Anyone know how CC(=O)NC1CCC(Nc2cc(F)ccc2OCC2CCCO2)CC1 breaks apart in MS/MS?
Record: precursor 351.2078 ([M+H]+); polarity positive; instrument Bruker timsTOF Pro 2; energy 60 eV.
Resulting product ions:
{77.039, 8} <C6H5+>|{79.055, 44} <C6H7+>|{81.070, 100} <C6H9+>|{98.097, 30} <C6H12N+>|{140.107, 7} <C8H14NO+>
Collision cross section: 189.4
